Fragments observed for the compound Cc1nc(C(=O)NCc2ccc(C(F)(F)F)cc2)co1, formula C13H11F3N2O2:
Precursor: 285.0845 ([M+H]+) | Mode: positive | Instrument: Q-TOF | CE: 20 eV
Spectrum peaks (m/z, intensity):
[110.0240]=59
[159.0419]=999
[242.0794]=73
[285.0849]=88
